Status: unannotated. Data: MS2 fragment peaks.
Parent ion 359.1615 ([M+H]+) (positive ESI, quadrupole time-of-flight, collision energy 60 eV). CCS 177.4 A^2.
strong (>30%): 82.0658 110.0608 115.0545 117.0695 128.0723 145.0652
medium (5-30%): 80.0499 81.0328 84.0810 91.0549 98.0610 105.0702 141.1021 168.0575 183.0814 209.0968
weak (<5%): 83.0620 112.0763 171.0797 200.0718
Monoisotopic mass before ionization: 358.1529
Determine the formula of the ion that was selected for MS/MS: C19H23N2O5+
MS2 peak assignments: 145.0652 C10H9O+, 115.0545 C9H7+, 110.0608 C6H8NO+
Peak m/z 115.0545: C9H7+
For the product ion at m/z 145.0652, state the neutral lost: C9H14N2O4
Key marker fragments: 84.0810 = tetrahydropyridinium (piperidine type)
What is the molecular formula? C19H22N2O5
Ring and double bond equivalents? 10
Predicted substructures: carboxylic acid; amide; benzene ring; piperidine; furan
2D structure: c1(CC(=O)N2CC(C(=O)NC)CCC2C(=O)O)coc2ccc(C)cc12
